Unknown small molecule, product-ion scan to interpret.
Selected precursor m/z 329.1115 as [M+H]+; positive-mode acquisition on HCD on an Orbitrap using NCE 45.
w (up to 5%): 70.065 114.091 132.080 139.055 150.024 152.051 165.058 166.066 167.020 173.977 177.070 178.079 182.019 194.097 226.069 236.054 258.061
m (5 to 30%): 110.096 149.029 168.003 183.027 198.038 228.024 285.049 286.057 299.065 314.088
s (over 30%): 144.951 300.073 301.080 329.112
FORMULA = C18H17FN2OS
GROUPS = methoxy; benzene ring; thiazole; aryl fluoride
SMILES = CCn1c(-c2ccc(OC)c(F)c2)csc1=Nc1ccccc1
